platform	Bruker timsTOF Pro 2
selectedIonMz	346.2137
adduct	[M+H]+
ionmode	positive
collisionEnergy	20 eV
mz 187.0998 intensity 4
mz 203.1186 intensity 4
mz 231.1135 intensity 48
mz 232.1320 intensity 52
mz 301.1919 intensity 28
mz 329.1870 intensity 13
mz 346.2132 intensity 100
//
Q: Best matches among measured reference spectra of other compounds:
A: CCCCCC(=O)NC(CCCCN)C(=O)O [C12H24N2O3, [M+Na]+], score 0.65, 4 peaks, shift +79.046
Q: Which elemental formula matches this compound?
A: C19H27N3O3
Q: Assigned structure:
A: CC1CN(Cc2ccc(C(=O)N3CCCC3C(N)=O)cc2)CC(C)O1
